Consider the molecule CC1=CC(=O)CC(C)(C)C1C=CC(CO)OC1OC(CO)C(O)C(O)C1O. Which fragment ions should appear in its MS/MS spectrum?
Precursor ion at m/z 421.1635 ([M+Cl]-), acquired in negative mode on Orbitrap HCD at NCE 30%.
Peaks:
ProductMz;Height
44.9978;0.09
99.0448;0.09
153.0555;0.06
191.0342;0.25
211.0600;0.19
237.0395;0.18
240.0268;0.15
255.0498;1.00
267.0496;0.34
